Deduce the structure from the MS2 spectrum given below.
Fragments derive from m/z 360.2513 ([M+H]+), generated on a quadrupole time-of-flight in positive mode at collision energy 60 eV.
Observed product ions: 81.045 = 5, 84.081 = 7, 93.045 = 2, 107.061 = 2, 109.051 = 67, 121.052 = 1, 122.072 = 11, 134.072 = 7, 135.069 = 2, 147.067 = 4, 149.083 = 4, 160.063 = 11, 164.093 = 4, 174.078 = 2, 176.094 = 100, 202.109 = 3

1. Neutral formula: C18H29N7O
2. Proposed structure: Cc1nc2ncnn2c(N2CCC(N(C)CC(=O)NC(C)C)CC2)c1C
